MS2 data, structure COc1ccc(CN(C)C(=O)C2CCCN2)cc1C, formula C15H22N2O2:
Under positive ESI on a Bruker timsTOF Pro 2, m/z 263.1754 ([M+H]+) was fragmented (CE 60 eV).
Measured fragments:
70.065=6% C4H8N+,
77.038=10% C6H5+,
79.054=9% C6H7+,
91.054=100% C7H7+,
105.070=7% C8H9+,
119.050=10% C8H7O+,
120.057=27% C8H8O+,
135.081=44% C9H11O+
CCS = 168.0
